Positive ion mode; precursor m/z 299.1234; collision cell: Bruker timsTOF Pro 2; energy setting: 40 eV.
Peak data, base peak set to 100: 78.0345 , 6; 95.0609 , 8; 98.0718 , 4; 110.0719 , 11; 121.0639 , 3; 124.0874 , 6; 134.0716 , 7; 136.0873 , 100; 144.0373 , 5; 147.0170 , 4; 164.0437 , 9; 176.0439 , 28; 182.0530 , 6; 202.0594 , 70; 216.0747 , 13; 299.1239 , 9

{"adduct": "[M+H]+", "precursor_ion": "C12H14F3N6+", "formula": "C12H13F3N6", "rdbe": "8", "groups": "pyrimidine, trifluoromethyl", "smiles": "Cc1nc2n(n1)CC(Nc1nccc(C(F)(F)F)n1)CC2"}
